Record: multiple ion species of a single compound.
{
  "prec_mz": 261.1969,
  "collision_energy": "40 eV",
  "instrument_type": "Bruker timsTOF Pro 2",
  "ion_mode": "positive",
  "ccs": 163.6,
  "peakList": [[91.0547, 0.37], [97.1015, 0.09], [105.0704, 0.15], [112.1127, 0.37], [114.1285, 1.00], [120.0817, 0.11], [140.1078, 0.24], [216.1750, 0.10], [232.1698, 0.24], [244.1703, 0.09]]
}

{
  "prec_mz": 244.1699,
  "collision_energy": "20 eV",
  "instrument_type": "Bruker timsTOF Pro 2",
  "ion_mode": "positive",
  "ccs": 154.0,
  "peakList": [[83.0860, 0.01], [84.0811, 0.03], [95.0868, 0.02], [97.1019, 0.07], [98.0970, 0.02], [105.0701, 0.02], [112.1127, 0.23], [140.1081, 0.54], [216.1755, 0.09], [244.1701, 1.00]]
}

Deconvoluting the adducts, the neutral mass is 260.1896 from 261.1969 as [M+H]+; 260.1892 from 244.1699 as [M+H-NH3]+.
Which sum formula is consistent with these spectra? C16H24N2O. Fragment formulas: from the [M+H]+ precursor, 232.1698 C15H22NO+; 140.1078 C8H14NO+; 114.1285 C7H16N+; 112.1127 C7H14N+; 91.0547 C7H7+. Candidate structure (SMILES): C1CCCCN(C(=O)C(CN)c2ccccc2)CC1.
